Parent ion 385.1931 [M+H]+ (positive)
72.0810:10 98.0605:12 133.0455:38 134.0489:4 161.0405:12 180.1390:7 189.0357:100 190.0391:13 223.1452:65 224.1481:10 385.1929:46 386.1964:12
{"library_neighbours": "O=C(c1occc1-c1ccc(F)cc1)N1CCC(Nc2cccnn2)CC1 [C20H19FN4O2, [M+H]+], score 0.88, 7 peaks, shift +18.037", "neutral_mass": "384.1849", "candidate_formulas": "C22H25FN2O3 (+2.3 ppm), C25H24N2O2 (+5.3 ppm), C11H25FN8O6 (-5.9 ppm), C11H29N8O3PS (+9.7 ppm); 80 CHNOPSFCl formulas within 10 ppm", "formula": "C22H25FN2O3", "precursor_ion": "C22H26FN2O3+", "groups": "amide, benzene ring, piperidine, pyrrolidine, furan, aryl fluoride", "smiles": "O=C(CC1CCN(C(=O)c2occc2-c2ccc(F)cc2)CC1)N1CCCC1", "instrument": "Bruker timsTOF Pro 2", "collision_energy": "20/40/60 eV combined", "ccs": "185.9"}
